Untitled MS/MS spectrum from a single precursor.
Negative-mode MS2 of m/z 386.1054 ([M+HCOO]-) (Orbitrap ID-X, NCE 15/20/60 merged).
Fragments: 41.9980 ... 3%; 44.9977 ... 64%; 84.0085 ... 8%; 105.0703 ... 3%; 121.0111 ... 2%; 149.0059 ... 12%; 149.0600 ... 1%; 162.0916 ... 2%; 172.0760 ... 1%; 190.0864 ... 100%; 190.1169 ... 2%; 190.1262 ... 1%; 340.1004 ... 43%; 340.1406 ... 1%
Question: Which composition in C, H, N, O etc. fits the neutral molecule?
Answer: C19H19NO3S
Question: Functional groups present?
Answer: amide, alcohol, benzene ring, furan, thiophene
Question: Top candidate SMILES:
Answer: c1c(-c2ccco2)csc1C(O)CNC(=O)c1ccc(C)cc1C
